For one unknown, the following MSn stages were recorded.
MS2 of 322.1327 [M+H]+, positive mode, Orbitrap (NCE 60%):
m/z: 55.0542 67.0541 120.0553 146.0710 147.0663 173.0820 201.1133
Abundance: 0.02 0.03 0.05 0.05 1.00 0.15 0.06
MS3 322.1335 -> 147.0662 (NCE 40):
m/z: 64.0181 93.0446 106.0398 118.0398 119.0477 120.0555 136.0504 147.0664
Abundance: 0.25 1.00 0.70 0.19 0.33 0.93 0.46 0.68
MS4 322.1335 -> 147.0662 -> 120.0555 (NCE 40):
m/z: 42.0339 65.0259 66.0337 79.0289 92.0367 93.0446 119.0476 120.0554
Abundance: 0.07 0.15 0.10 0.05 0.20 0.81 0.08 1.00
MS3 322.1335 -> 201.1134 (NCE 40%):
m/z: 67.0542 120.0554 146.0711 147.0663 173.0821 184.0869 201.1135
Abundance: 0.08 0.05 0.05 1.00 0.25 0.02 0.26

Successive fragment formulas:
C14H20N5O2S+ -(C7H13NO2S)-> C7H7N4+ -(CHN)-> C6H6N3+
C14H20N5O2S+ -(C3H7NO2S)-> C11H13N4+
{"formula": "C14H19N5O2S", "smiles": "O=S(=O)(NC1CCN(c2nccn3nccc23)CC1)C1CC1"}
